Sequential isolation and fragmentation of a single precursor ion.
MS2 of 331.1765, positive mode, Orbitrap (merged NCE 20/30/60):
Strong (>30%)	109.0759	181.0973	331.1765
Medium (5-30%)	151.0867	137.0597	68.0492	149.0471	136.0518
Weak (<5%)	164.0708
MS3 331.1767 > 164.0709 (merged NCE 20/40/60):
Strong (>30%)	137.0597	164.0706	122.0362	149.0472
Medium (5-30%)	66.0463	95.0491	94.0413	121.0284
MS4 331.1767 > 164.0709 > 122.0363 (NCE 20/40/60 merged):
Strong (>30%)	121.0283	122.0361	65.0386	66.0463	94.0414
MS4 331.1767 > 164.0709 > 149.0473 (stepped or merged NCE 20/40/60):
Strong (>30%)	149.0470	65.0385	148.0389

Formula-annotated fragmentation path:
C17H23N4O3+ -(C8H13N3O)-> C9H10NO2+ -(C2H4N)-> C7H6O2+
C17H23N4O3+ -(C8H13N3O)-> C9H10NO2+ -(CH3)-> C8H7NO2+
ADDUCT	[M+H]+
FORMULA	C17H22N4O3
SMILES	COc1cccc(C=NNC(=O)CCc2c(C)n[nH]c2C)c1OC
